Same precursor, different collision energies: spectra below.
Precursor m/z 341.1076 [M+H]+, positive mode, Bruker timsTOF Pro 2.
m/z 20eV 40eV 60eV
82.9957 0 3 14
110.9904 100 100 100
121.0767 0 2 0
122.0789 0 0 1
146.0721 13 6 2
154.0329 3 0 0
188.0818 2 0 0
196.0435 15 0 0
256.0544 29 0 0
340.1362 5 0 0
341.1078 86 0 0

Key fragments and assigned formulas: 196.0435 C9H10NO2S+, 146.0721 C8H8N3+, 110.9904 C5H3OS+, 82.9957 C4H3S+. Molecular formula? C17H16N4O2S. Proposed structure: O=C(c1ccsc1)N1CCOCC1c1ncnn1-c1ccccc1.
